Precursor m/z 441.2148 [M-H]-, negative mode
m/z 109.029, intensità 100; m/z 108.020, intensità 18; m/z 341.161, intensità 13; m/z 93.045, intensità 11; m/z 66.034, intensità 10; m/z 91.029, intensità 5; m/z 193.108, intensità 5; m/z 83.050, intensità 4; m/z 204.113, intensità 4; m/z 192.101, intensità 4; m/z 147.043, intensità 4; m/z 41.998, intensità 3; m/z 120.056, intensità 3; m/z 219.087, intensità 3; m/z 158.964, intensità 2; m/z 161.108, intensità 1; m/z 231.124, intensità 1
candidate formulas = C24H34N4S2 (-0.9 ppm), C23H30N4O5 (+1.0 ppm), C16H33ClF2N8S (+3.5 ppm), C21H41ClFO2PS (-3.8 ppm); 60 CHNOPSFCl formulas within 5 ppm
formula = C23H30N4O5
precursor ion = C23H29N4O5-
fragments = 341.161 C18H21N4O3-, 109.029 C6H5O2-, 108.020 C4H2N3O-, 83.050 C5H7O-, 66.034 C4H4N-, 41.998 CNO-
groups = amide, carbamate, benzene ring, piperidine, pyrazole
smiles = CC(C)(C)OC(=O)N1CCCC(C(=O)Nc2cnn(CC3COc4ccccc4O3)c2)C1
instrument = Orbitrap ID-X
collision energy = NCE 60%
